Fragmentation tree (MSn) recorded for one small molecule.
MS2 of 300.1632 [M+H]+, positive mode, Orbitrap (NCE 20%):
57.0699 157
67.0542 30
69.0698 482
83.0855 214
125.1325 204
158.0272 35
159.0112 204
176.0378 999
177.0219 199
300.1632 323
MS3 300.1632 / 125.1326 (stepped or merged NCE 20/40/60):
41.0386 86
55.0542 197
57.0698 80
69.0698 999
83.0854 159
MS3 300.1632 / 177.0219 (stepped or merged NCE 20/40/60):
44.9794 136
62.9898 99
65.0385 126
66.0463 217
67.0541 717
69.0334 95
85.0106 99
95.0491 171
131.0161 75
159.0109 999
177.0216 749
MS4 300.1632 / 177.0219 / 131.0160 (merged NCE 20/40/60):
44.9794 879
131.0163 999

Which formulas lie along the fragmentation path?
C15H26NO3S+, minus C6H9NO3S gives C9H17+
1. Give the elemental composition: C15H25NO3S
2. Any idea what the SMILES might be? CCC(NC(=O)CC1C=CS(=O)(=O)C1)C1CCCCC1
